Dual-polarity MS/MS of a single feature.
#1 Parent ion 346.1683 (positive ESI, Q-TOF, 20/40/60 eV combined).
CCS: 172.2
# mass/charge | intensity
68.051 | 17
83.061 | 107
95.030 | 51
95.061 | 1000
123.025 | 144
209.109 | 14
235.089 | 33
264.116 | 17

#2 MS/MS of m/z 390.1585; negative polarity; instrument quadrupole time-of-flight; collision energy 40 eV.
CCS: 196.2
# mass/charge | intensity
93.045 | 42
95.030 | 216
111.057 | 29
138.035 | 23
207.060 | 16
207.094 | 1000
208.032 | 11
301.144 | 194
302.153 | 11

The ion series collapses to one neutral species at 345.1610 from 346.1683 as [M+H]+; 345.1603 from 390.1585 as [M+HCOO]-.
Elemental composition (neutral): C17H20FN5O2
What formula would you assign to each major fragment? from the [M+HCOO]- precursor, 207.094 C11H12FN2O-; 95.030 C6H4F-; 93.045 C5H5N2-
Putative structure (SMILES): Cc1[nH]ncc1CNC(=O)N1CCN(C(=O)c2cccc(F)c2)CC1
